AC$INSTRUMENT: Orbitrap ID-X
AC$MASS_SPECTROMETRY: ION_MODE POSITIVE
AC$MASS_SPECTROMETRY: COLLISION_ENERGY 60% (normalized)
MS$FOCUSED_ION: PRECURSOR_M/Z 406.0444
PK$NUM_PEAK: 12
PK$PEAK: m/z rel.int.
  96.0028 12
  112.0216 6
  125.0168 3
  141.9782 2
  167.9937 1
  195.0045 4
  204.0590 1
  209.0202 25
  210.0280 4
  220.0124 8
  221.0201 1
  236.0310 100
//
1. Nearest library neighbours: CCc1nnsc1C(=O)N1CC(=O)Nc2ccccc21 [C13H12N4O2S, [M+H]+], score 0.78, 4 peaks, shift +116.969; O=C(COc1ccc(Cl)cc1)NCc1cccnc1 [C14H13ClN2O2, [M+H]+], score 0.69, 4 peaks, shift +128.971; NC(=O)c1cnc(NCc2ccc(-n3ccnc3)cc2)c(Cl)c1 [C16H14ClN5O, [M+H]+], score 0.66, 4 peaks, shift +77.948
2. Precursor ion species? [M+H]+
3. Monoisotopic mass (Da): 405.0372
4. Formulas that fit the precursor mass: C18H16ClN3O2S2 (-0.3 ppm), C17H18Cl2FNO3S (+0.7 ppm), C18H8ClN7O3 (-1.5 ppm), C11H20Cl2F3NO5S (-5.0 ppm); 122 CHNOPSFCl formulas within 5 ppm
5. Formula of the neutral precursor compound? C18H16ClN3O2S2
6. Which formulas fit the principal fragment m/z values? 236.0310 C10H10N3S2+, 220.0124 C10H8N2S2+, 209.0202 C9H9N2S2+, 112.0216 C5H6NS+, 96.0028 C5H4S+
7. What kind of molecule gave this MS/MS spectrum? Benzenoids / Phenol ethers
8. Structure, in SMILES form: Cc1nc(-c2nc3c(s2)CN(C(=O)COc2ccc(Cl)cc2)CC3)cs1
9. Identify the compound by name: GNF-Pf-2618
